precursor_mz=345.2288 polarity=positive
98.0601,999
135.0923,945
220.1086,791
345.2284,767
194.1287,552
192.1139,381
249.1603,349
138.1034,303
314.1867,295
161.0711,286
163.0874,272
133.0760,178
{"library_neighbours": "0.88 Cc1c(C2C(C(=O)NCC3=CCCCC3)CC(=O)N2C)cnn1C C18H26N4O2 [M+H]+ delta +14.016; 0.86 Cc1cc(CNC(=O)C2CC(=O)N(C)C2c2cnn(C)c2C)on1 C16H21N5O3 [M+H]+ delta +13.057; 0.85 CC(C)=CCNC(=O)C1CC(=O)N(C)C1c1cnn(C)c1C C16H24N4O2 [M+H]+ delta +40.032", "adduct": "[M+H]+", "neutral_mass": "344.2212", "formula": "C19H28N4O2", "smiles": "Cc1c(C2C(C(=O)NCCC3=CCCCC3)CC(=O)N2C)cnn1C", "instrument": "Bruker timsTOF Pro 2", "collision_energy": "20/40/60 eV combined", "ccs": "189.9"}
